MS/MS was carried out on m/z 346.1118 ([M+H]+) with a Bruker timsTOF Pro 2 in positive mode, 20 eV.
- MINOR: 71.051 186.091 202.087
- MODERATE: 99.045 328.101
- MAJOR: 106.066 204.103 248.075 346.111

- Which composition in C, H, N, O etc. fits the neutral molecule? C18H19NO4S
- SMILES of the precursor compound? O=C(Nc1ccccc1CS(=O)(=O)c1ccccc1)C1CCOC1
